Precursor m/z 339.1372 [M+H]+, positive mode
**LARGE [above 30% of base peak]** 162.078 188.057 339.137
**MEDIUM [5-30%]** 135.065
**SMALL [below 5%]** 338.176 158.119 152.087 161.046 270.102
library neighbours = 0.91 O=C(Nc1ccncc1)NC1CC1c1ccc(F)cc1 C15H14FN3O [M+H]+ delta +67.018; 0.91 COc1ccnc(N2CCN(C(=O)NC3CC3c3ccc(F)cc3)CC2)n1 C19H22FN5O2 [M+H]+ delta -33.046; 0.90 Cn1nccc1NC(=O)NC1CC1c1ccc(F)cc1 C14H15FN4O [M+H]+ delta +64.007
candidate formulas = C16H28ClFS2 (-1.7 ppm), C17H15FN6O (+2.3 ppm), C16H19FN2O5 (+6.3 ppm); 68 CHNOPSFCl formulas within 10 ppm
formula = C17H15FN6O
smiles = O=C(Nc1cccnc1-n1cncn1)NC1CC1c1ccc(F)cc1
instrument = Bruker timsTOF Pro 2
collision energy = 20 eV
ccs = 180.7
